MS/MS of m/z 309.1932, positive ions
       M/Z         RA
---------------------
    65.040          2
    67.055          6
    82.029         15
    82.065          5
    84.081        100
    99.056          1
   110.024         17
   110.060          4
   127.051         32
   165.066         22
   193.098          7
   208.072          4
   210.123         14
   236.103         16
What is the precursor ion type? [M+H]+
Deduce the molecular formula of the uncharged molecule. C15H24N4O3
Looking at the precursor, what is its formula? C15H25N4O3+
What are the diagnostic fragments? 84.081 = tetrahydropyridinium (piperidine type)
Count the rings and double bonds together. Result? 6
Please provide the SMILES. Cc1cc(C(=O)NC2CCN(C(=O)NC(C)(C)C)CC2)on1
Any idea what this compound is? N-tert-butyl-4-(3-methyl-1,2-oxazole-5-amido)piperidine-1-carboxamide
MS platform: Bruker timsTOF Pro 2
Energy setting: 40 eV
CCS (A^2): 175.9
